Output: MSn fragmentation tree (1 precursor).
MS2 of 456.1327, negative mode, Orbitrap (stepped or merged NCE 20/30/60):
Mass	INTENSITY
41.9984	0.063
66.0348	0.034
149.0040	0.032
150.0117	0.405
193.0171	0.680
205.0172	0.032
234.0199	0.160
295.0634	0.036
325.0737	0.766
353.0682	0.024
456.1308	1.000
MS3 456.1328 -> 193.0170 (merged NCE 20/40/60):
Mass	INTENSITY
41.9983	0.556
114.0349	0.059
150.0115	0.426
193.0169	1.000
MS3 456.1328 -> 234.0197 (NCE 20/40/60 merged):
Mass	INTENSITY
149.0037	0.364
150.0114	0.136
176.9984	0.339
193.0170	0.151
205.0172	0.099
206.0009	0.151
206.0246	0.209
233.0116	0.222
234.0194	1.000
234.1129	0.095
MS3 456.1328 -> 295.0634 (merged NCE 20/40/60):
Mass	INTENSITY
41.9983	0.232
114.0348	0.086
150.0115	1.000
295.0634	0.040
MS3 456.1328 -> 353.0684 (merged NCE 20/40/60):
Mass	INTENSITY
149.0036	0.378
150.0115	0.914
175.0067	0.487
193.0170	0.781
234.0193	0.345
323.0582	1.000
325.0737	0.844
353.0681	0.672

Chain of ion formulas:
C23H23ClN3O5- -(C14H17NO4)-> C9H6ClN2O-
C23H23ClN3O5- -(C6H11NO4)-> C17H12ClN2O-
C23H23ClN3O5- -(C4H9NO2)-> C19H14ClN2O3-
1. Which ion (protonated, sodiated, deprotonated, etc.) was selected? [M-H]-
2. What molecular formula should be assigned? C23H24ClN3O5
3. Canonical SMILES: O=C(NC(Cc1ccccc1)C(O)C(=O)N1CC(O)C(O)C1)c1cc2cc(Cl)ccc2[nH]1
4. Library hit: Ingliforib
